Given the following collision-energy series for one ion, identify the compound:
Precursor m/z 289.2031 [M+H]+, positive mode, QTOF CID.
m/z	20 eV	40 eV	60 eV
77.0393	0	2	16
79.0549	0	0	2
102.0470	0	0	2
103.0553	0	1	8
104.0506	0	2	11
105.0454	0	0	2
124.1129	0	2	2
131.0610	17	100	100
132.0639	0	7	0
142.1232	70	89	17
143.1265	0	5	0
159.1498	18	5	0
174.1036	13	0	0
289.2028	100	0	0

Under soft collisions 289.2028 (C16H25N4O+) leads; under hard collisions 131.0610 (C8H7N2+) leads.
fragments: 174.1036 C10H12N3+; 159.1498 C8H19N2O+; 142.1232 C8H16NO+; 131.0610 C8H7N2+; 77.0393 C6H5+
formula: C16H24N4O
name: [1-(2-{[(1H-indazol-7-yl)methyl]amino}ethyl)piperidin-4-yl]methanol
smiles: C1(CO)CCN(CCNCc2cccc3cn[nH]c23)CC1
